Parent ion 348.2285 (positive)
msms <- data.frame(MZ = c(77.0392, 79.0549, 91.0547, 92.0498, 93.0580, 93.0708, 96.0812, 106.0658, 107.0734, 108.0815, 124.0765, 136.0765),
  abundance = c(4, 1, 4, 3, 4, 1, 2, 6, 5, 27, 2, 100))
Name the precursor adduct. [M+H]+. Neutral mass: 347.2209. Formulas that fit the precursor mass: C19H29N3O3 (+1.0 ppm), C14H29F4N3O2 (+4.7 ppm), C17H28F3N3O (+8.0 ppm), C14H27F2N7O (-9.5 ppm); 18 CHNOPSFCl formulas within 10 ppm. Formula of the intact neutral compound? C19H29N3O3. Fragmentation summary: 136.0765 C8H10NO+; 108.0815 C7H10N+; 107.0734 C7H9N+; 106.0658 C7H8N+; 77.0392 C6H5+. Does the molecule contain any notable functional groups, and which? urea, pyridine. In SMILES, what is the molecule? CCOC1CC(N(C)C(=O)NCc2ccc(C)n(C)c2=O)C12CCC2. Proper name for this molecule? 1-[(1,6-dimethyl-2-oxo-1,2-dihydropyridin-3-yl)methyl]-3-{3-ethoxyspiro[3.3]heptan-1-yl}-3-methylurea. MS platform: Bruker timsTOF Pro 2. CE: 60 eV. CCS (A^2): 183.2.
